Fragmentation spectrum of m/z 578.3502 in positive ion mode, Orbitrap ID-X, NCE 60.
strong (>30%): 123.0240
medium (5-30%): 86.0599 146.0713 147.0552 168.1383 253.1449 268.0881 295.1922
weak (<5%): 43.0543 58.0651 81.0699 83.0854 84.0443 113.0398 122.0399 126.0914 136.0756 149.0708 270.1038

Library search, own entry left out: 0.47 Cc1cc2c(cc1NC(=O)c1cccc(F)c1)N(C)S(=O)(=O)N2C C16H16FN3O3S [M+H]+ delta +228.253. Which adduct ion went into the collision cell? [M+H]+. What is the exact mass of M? 577.3428. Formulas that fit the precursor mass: C33H44FN5O3 (+0.2 ppm), C25H54ClF2N5OS2 (+0.5 ppm), C30H53F2NO3S2 (-1.0 ppm); 102 CHNOPSFCl formulas within 5 ppm. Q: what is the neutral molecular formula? C33H44FN5O3. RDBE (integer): 14. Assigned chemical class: Benzenoids > Benzene and substituted derivatives > Benzoic acids and derivatives. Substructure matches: amide, alcohol, tertiary amine, benzene ring, piperidine, imidazole, aryl fluoride. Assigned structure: CC(C)NC(=O)C1CCC(n2c(NC(=O)c3ccc(F)cc3)nc3ccc(CN4CCC(C(C)(C)O)CC4)cc32)CC1. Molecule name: Belizatinib.
